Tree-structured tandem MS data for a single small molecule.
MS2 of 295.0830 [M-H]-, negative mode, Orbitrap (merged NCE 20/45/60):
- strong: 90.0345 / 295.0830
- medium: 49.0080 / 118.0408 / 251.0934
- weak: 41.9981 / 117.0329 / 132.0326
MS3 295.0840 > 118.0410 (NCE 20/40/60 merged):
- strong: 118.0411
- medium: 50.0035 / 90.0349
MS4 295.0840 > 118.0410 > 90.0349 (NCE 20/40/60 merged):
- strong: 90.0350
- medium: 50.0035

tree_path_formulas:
C15H11N4O3- -(C9H7NO3)-> C6H4N3- -(N2)-> C6H4N-
{"formula": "C15H12N4O3", "smiles": "O=C(O)c1cccc(CNC(=O)c2ccc3n[nH]nc3c2)c1"}
